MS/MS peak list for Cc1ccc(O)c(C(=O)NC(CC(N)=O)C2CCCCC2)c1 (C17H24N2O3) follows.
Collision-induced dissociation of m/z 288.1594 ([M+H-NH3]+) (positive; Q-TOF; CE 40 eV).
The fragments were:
30-100%: 135.0445 [C8H7O2+], 112.1125 [C7H14N+] | 5-30%: 107.0492 [C7H7O+], 95.0858 [C7H11+], 77.0389 [C6H5+] | 0-5%: 152.0717 [C8H10NO2+], 91.0541 [C7H7+], 79.0545 [C6H7+]
CCS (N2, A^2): 169.7
